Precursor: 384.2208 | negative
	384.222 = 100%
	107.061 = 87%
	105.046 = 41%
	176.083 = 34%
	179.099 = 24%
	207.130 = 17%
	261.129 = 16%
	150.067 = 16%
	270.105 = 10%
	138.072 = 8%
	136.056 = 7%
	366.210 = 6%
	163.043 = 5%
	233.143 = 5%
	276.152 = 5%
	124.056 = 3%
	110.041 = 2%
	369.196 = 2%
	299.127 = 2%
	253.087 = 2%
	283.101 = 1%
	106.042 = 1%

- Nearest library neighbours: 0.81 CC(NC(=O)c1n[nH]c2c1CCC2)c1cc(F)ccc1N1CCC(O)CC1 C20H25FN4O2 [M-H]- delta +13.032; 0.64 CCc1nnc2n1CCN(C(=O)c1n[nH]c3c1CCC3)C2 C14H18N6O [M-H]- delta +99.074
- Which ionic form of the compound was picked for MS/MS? [M-H]-
- Determine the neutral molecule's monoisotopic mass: 385.2278
- What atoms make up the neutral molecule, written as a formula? C21H28FN5O
- Putative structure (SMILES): CCN1CCN(c2ccc(F)cc2C(C)NC(=O)c2n[nH]c3c2CCC3)CC1
- MS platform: Bruker timsTOF Pro 2
- Energy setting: 40 eV
- CCS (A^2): 198.6
